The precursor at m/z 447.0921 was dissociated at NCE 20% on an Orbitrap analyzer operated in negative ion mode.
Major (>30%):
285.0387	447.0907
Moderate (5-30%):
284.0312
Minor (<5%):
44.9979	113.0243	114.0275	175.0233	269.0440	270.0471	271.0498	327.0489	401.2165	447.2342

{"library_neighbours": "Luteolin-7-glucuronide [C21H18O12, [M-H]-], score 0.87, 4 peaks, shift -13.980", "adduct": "[M-H]-", "neutral_mass": "448.1006", "formula": "C21H20O11", "fragments": "285.0387 C15H9O6-; 284.0312 C15H8O6-", "class": "Phenylpropanoids and polyketides > Flavonoids > Flavonoid glycosides", "np_class": "Shikimates and Phenylpropanoids / Flavonoids / Flavonols", "groups": "phenol, alcohol, glycoside, benzene ring", "smiles": "OCC1OC(Oc2cc(O)c3c(=O)c(O)c(-c4ccc(O)cc4)oc3c2)C(O)C(O)C1O", "reported_from": "Sedum sarmentosum, Maclura pomifera, Maclura cochinchinensis and 29 more"}
